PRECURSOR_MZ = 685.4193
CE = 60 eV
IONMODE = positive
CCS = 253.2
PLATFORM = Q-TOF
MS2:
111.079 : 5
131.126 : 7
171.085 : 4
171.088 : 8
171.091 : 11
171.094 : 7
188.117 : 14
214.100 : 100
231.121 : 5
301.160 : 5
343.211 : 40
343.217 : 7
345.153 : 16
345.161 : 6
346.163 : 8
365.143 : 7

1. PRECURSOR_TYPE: [2M+H]+
2. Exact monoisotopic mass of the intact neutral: 342.2056
3. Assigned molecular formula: C19H26N4O2
4. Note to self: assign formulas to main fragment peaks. 343.211 C19H27N4O2+; 188.117 C11H14N3+; 171.091 C11H11N2+; 111.079 C7H11O+
5. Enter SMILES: CC(CC1CCCO1)NC(=O)NC(C)c1cccc(-n2ccnc2)c1
